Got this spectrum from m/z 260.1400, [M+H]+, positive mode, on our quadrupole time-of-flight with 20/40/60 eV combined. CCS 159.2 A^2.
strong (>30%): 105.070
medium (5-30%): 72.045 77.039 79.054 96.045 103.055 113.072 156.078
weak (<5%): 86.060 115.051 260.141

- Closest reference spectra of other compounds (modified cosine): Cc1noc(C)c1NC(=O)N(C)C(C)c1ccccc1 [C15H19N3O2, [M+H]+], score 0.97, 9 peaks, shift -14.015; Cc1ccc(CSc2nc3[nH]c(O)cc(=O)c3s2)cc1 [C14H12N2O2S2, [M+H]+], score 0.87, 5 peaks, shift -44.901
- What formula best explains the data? C14H17N3O2
- 2D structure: Cc1noc(C)c1NC(=O)NC(C)c1ccccc1
